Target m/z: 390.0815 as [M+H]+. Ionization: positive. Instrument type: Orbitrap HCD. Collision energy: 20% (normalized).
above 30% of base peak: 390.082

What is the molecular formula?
C20H12FN5OS
